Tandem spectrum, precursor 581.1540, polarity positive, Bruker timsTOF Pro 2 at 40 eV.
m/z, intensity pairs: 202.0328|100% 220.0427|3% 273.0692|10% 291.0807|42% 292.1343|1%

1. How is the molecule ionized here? [2M+H]+
2. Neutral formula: C14H14N2O3S
3. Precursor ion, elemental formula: C28H29N4O6S2+
4. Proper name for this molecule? 3-{[3-(2-methyl-1,3-thiazol-4-yl)phenyl]formamido}propanoic acid
5. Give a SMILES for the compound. c1ccc(C(=O)NCCC(=O)O)cc1-c1csc(C)n1
